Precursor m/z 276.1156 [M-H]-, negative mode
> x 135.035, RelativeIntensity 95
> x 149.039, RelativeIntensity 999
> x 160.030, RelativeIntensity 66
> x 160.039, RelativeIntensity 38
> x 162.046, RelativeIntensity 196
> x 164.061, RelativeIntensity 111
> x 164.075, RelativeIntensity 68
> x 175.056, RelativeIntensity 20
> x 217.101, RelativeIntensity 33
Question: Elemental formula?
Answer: C14H16FN3O2
Question: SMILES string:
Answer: Cn1c(N2CCCC(C(=O)O)C2)nc2c(F)cccc21
Question: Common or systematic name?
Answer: 1-(4-fluoro-1-methyl-1H-1,3-benzodiazol-2-yl)piperidine-3-carboxylic acid
Question: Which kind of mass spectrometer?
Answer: Bruker timsTOF Pro 2
Question: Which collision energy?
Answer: 60 eV
Question: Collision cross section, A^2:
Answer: 166.6
